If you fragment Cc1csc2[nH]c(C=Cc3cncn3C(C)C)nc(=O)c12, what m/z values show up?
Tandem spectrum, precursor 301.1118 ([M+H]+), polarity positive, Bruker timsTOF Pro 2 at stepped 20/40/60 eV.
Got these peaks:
<peaks>
(301.112, 94%) (C15H17N4OS+)
(259.066, 100%) (C12H11N4OS+)
(242.039, 3%) (C12H8N3OS+)
(241.054, 3%) (C12H9N4S+)
(232.054, 4%)
(216.060, 13%)
(140.017, 17%)
(121.041, 43%)
(120.056, 26%)
(93.046, 16%) (C5H5N2+)
</peaks>
